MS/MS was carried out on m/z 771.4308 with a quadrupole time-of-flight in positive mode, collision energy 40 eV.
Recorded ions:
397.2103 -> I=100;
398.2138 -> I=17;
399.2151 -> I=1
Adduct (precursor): [2M+Na]+
Neutral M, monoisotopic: 374.2206
Elemental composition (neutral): C21H30N2O4
